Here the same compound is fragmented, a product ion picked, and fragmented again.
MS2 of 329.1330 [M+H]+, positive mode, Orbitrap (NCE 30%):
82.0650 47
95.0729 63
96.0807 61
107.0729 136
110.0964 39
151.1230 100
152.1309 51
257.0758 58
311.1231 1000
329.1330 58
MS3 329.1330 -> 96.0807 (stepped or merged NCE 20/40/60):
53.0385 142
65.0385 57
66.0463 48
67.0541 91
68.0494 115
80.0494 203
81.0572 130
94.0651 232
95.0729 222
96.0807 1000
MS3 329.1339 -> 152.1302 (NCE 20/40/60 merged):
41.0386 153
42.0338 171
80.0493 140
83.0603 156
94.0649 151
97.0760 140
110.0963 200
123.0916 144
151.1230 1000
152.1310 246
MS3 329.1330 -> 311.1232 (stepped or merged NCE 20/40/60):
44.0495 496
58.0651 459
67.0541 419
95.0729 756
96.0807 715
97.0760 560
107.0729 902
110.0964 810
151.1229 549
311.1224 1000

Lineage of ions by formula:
C15H22FN2O3S+ -(C9H12FNO3S)-> C6H10N+
C15H22FN2O3S+ -(C6H6FO3S)-> C9H16N2+
C15H22FN2O3S+ -(H2O)-> C15H20FN2O2S+
FORMULA: C15H21FN2O3S
SMILES: O=S(=O)(c1cccc(F)c1)N1CCN(CC(O)C2CC2)CC1
